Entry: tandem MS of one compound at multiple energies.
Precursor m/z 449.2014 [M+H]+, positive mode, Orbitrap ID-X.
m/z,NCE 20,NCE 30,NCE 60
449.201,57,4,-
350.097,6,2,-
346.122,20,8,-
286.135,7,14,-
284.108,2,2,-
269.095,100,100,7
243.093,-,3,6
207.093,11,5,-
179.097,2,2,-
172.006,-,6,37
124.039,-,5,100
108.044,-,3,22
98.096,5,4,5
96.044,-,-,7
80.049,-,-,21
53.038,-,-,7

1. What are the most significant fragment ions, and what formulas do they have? 286.135 C16H17FN3O+, 269.095 C12H17N2O3S+, 207.093 C11H12FN2O+, 172.006 C6H6NO3S+, 108.044 C6H6NO+, 80.049 C5H6N+
2. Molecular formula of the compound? C22H29FN4O3S
3. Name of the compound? 1-(2-FLUOROPHENYL)-4-{1-METHYL-4-[(4-METHYLPIPERIDIN-1-YL)SULFONYL]-1H-PYRROLE-2-CARBONYL}PIPERAZINE
4. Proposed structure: CC1CCN(S(=O)(=O)c2cc(C(=O)N3CCN(c4ccccc4F)CC3)n(C)c2)CC1
